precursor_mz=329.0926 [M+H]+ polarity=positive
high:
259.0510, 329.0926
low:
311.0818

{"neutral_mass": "328.0857", "formula": "C15H15F3N2OS", "fragments": "259.0510 C11H10F3N2S+", "groups": "amide, benzene ring, thiazole, trifluoromethyl", "smiles": "CC(C)C(=O)Nc1ncc(Cc2cccc(C(F)(F)F)c2)s1", "instrument": "Orbitrap ID-X", "collision_energy": "NCE 20%"}
